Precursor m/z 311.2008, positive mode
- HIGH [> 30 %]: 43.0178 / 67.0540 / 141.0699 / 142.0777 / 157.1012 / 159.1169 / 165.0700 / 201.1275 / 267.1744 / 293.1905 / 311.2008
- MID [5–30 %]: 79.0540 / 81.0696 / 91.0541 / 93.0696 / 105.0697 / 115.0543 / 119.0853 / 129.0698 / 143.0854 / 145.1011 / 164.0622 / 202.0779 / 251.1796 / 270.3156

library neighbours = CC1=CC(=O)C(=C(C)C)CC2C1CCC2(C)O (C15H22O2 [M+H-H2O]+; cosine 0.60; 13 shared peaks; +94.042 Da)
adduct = [M+H-2H2O]+
candidate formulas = C21H30O4 (+0.7 ppm), C14H30N6O2S (-1.3 ppm), C12H24F2N10 (-2.0 ppm), C16H30F4O3 (+4.5 ppm), C22H31FS (+4.6 ppm); 12 CHNOPSFCl formulas within 5 ppm
formula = C21H30O4
fragments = 293.1905 C21H25O+, 201.1275 C14H17O+, 159.1169 C12H15+, 157.1012 C12H13+, 142.0777 C11H10+, 141.0699 C11H9+, 67.0540 C5H7+, 43.0178 C2H3O+
neutral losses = H2O (water) to 293.1905
smiles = C12CC=C(C(C)=O)C1(C)CC(O)C1C2CC=C2CC(O)CC(O)C21C
instrument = Orbitrap ID-X, MSn scans merged into one pseudo-MS2
collision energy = merged NCE 20/30/40/60
